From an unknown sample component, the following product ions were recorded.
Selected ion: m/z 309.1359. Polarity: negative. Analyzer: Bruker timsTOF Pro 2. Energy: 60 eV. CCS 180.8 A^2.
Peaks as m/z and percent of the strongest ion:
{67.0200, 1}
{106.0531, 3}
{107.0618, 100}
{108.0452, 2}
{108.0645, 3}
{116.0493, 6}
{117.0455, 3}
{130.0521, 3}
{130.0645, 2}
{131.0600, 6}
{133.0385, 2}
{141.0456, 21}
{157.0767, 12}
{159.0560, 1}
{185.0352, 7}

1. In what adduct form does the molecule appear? [M-H]-
2. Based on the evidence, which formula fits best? C17H18N4O2
3. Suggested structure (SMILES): Cc1cnccc1NC(=O)C1CC1C(=O)Nc1ccncc1C
